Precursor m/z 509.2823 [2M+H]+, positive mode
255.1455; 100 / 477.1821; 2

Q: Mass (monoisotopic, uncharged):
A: 254.1379
Q: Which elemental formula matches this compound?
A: C11H18N4O3
Q: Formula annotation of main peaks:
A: 255.1455 C11H19N4O3+
Q: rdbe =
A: 5
Q: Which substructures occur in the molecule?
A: carboxylic acid, methoxy, tertiary amine, pyrrolidine
Q: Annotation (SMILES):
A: COCC1(C(=O)O)CCCN1Cc1cnnn1C
Q: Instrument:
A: Bruker timsTOF Pro 2
Q: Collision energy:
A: 20 eV
Q: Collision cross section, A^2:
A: 211.2
